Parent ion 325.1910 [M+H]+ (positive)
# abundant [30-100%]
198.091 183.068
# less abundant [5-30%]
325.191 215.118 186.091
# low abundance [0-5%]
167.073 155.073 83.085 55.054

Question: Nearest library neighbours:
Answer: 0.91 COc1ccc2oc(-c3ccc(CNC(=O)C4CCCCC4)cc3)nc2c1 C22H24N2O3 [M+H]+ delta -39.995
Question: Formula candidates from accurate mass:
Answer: C20H24N2O2 (-0.2 ppm), C12H26ClFN6O (-1.1 ppm), C10H22F2N8O2 (+1.1 ppm), C13H21FN8O (+4.6 ppm); 13 CHNOPSFCl formulas within 5 ppm
Question: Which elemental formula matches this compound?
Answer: C20H24N2O2
Question: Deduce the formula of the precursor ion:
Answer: C20H25N2O2+
Question: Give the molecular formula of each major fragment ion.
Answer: 215.118 C13H15N2O+; 198.091 C13H12NO+; 186.091 C12H12NO+; 183.068 C12H9NO+; 83.085 C6H11+
Question: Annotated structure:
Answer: COc1ccc(-c2ncccc2CNC(=O)CC2CCCC2)cc1
Question: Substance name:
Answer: 2-CYCLOPENTYL-N-{[2-(4-METHOXYPHENYL)PYRIDIN-3-YL]METHYL}ACETAMIDE
Question: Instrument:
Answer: Orbitrap ID-X
Question: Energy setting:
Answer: NCE 45
